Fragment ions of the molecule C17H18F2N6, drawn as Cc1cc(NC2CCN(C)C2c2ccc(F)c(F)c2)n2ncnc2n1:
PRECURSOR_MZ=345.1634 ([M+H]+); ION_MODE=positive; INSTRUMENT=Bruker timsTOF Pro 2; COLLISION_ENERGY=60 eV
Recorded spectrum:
• mz[127.036]=100 <C7H5F2+>
• mz[133.045]=92 <C9H6F+>
• mz[151.036]=32 <C9H5F2+>
• mz[153.052]=44 <C9H7F2+>
• mz[154.048]=35 <C8H6F2N+>
• mz[179.055]=48 <C10H7F2N+>
• mz[194.078]=40 <C11H10F2N+>
• mz[196.093]=34 <C11H12F2N+>
